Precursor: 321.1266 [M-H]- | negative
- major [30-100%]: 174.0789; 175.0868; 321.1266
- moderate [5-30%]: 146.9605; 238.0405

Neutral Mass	322.1351
Formula	C16H22N2O3S
Smiles	O=C1CCCN1c1ccc(NS(=O)(=O)C2CCCCC2)cc1
Name	N-[4-(2-oxopyrrolidin-1-yl)phenyl]cyclohexanesulfonamide
Instrument	Orbitrap ID-X
Collision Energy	45% (normalized)
